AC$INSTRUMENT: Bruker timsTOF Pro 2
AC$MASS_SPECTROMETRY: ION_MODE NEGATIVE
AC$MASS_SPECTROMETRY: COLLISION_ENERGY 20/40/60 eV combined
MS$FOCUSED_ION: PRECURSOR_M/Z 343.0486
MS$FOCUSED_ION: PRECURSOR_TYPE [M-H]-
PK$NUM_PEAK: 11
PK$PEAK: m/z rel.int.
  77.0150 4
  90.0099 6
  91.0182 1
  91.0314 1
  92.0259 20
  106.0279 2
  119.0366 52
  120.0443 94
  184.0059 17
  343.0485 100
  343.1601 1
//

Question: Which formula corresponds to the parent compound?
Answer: C13H11F3N4O2S
Question: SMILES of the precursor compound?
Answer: c1(C(F)(F)F)ccccc1CS(=O)(=O)Nc1c(C#N)cnn1C
